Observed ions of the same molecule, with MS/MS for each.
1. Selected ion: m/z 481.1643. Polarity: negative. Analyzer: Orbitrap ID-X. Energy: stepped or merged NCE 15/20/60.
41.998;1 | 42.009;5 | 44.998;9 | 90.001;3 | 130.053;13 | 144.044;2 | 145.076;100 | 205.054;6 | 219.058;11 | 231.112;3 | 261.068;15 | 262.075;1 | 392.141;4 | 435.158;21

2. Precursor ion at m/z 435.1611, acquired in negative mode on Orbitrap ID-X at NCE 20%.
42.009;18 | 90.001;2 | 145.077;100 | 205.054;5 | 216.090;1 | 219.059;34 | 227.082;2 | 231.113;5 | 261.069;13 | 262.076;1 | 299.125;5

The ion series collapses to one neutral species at 436.1661 from 481.1643 as [M+HCOO]-, 436.1684 from 435.1611 as [M-H]-.
Q: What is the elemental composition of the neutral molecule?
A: C22H24N6O2S
Q: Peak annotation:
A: from the [M-H]- precursor, 261.069 C13H13N2O2S-; 231.113 C13H15N2O2-; 219.059 C11H11N2OS-; 205.054 C9H9N4S-; 145.077 C9H9N2-
Q: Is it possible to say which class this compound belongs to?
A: Azoles / Tetrazoles
Q: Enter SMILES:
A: CCc1ccccc1-n1nnnc1SCC(=O)NCCc1c[nH]c2cc(OC)ccc12
